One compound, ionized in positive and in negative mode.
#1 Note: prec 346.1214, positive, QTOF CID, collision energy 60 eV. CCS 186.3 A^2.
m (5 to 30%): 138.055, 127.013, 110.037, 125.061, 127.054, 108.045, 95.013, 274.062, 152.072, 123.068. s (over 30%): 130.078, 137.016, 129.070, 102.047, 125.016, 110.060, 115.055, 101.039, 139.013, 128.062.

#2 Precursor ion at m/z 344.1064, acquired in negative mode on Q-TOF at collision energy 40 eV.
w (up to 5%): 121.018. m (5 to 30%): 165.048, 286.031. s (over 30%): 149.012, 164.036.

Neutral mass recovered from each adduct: 345.1141 from 346.1214 as [M+H]+, 345.1137 from 344.1064 as [M-H]-.
{"formula": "C19H20ClNO3", "fragments": "from the [M-H]- precursor, 286.031 C15H9ClNO3-; 165.048 C10H10Cl-; 164.036 C8H6NO3-", "smiles": "COc1ccc(NC(=O)C2(c3cccc(Cl)c3)CCC2)cc1OC", "name": "1-(3-chlorophenyl)-N-(3,4-dimethoxyphenyl)cyclobutane-1-carboxamide"}
